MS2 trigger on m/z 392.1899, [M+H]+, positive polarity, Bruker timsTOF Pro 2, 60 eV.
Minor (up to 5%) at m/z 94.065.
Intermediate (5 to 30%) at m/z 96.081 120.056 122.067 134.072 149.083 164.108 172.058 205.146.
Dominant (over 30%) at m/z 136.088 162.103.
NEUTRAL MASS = 391.1820
FORMULA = C19H23F2N5O2
FRAGMENTS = 172.058 C8H8F2NO+; 96.081 C6H10N+; 94.065 C6H8N+
SMILES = O=C(CN1CCCC(c2nncn2C2CC2)C1)Nc1ccc(OC(F)F)cc1
